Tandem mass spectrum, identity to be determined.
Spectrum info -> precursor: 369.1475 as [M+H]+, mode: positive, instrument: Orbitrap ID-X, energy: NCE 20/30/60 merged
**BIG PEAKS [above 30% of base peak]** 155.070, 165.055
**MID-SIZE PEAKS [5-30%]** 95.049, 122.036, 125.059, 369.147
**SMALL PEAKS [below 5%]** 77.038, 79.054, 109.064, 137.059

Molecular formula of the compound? C17H24N2O5S
Translate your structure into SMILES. COc1cc(OC)cc(C(=O)N2CCN(C3CCS(=O)(=O)C3)CC2)c1
